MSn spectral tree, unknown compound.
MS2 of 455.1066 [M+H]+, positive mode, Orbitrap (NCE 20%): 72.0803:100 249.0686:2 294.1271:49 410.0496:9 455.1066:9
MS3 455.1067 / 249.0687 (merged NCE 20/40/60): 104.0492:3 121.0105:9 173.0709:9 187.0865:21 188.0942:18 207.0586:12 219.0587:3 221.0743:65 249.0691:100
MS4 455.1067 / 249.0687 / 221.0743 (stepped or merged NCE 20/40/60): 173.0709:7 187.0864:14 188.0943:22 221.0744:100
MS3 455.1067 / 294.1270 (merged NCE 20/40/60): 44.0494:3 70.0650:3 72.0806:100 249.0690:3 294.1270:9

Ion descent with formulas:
C20H25Cl2N4O2S+, minus C8H12Cl2N2 gives C12H13N2O2S+, minus CO gives C11H13N2OS+
C20H25Cl2N4O2S+, minus C6H5Cl2N gives C14H20N3O2S+
Formula	C20H24Cl2N4O2S
Smiles	CN(C)CCn1c2c(c(SCC(=O)Nc3ccc(Cl)c(Cl)c3)nc1=O)CCCC2
